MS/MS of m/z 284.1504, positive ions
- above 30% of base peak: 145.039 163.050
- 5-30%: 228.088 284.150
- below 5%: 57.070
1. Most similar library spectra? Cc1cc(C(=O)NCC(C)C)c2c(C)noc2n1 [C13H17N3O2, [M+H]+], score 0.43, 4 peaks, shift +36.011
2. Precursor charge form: [M+H]+
3. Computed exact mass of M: 283.1433
4. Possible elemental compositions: C15H17N5O (-0.7 ppm), C12H26FNOS2 (-3.0 ppm), C12H23F2NO2S (+4.8 ppm); 9 CHNOPSFCl formulas within 5 ppm
5. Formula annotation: C15H17N5O
6. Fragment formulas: 228.088 C11H10N5O+; 145.039 C8H5N2O+
7. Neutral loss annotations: C4H8 (butene) to 228.088
8. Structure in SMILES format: CC(C)Cn1cc(NC(=O)c2ncn3ccccc23)cn1
9. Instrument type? Orbitrap ID-X
10. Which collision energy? NCE 30
